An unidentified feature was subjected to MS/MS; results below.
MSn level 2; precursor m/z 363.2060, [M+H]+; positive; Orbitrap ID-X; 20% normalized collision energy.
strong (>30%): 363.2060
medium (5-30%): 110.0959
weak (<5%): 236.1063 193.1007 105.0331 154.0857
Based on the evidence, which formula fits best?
C23H26N2O2
Identify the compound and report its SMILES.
C1CN(C(=O)OC2CN3CCC2CC3)C(c2ccccc2)c2ccccc21
Name:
Solifenacin
